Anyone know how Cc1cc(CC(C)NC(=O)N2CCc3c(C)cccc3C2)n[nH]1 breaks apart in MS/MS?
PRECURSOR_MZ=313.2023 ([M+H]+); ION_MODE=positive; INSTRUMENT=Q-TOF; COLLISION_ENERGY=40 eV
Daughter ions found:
-----
91.0552(5%) [C7H7+]
95.0615(18%) [C5H7N2+]
116.0628(3%) [C9H8+]
119.0864(27%) [C9H11+]
123.0924(100%) [C7H11N2+]
129.0707(4%) [C10H9+]
131.0863(37%) [C10H11+]
133.0896(3%) [C9H11N+]
148.1127(82%) [C10H14N+]
156.0814(16%) [C11H10N+]
159.0684(2%) [C8H7N4+]
166.0982(14%) [C8H12N3O+]
174.0920(11%) [C11H12NO+]
-----
